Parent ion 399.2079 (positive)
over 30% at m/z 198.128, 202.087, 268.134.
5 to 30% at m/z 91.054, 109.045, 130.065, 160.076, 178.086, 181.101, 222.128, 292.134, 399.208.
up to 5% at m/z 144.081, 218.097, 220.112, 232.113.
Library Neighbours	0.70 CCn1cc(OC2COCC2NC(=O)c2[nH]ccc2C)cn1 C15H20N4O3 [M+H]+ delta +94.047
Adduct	[M+H]+
Neutral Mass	398.1994
Formula	C26H26N2O2
Diagnostic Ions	130.065 = indolylmethyl (quinolinium), 91.054 = benzyl/tropylium
Name	TRPM8 antagonist 2
Smiles	c1ccc2[nH]cc(CC(C(=O)OC)N(Cc3ccccc3)Cc3ccccc3)c2c1
Instrument	Orbitrap ID-X
Collision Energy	NCE 20
